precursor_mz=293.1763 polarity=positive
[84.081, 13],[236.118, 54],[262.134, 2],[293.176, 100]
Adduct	[M+H]+
Formula	C18H20N4
Precursor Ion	C18H21N4+
Class	Dibenzodiazepines
Name	Deschloroclozapine
Smiles	CN1CCN(C2=Nc3ccccc3Nc3ccccc32)CC1
Instrument	Orbitrap ID-X
Collision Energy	NCE 20%
